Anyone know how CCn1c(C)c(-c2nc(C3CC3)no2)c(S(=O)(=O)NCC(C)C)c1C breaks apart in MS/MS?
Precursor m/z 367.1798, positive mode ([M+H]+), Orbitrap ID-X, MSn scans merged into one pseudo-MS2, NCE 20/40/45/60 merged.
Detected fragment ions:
Tall (30-100%) at m/z 163.087 230.129 [C13H16N3O+] 246.124 367.179 [C17H27N4O3S+].
Medium (5-30%) at m/z 69.033 70.065 [C4H8N+] 107.060 135.055 151.086 182.081 197.051 [C9H11NO2S+] 294.091 [C13H16N3O3S+].
